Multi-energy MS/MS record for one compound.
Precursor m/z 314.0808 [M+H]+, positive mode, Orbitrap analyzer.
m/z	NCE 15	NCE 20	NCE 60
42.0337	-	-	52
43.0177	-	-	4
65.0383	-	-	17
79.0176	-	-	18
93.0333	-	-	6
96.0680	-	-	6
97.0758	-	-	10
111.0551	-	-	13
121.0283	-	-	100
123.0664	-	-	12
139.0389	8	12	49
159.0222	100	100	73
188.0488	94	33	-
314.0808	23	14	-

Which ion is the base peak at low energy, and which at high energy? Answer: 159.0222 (C5H7N2O2S+) and 121.0283 (C7H5O2+), respectively.
- Determine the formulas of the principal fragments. 188.0488 C6H10N3O2S+; 159.0222 C5H7N2O2S+; 139.0389 C7H7O3+; 121.0283 C7H5O2+; 97.0758 C5H9N2+; 79.0176 C5H3O+; 65.0383 C5H5+
- Elemental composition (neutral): C12H15N3O5S
- Write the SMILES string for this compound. Cc1n[nH]c(C)c1S(=O)(=O)NCc1cc(C(=O)O)c(C)o1
